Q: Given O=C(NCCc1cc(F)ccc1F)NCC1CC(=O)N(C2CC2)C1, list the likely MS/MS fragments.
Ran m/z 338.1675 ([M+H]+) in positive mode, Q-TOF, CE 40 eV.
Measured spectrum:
141.052   1.00 [C8H7F2+]
72.081   0.90 [C4H10N+]
121.045   0.25
98.061   0.22 [C5H8NO+]
181.098   0.16 [C9H13N2O2+]
155.119   0.09 [C8H15N2O+]
138.092   0.09 [C8H12NO+]
101.039   0.08
CCS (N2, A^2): 170.8
